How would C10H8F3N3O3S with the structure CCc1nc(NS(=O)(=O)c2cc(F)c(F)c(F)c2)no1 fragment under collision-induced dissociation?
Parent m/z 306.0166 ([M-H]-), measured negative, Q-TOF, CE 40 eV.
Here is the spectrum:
mz = [131.0117, 111.0060, 194.9736, 234.9805];
intensity = [100, 15, 11, 7];
ann = ["C6H2F3-", "", "C6H2F3O2S-", ""]
